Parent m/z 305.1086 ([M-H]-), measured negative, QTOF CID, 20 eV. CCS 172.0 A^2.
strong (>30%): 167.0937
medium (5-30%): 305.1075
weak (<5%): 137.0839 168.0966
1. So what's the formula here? C14H18N4O2S
2. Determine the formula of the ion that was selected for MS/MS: C14H17N4O2S-
3. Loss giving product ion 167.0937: C7H6OS
4. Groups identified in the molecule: amide, morpholine, thiophene
5. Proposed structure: C1COC(c2nc(C)n[nH]2)CN1C(=O)CCc1cccs1
6. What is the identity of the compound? 1-[2-(3-methyl-1H-1,2,4-triazol-5-yl)morpholin-4-yl]-3-(thiophen-2-yl)propan-1-one
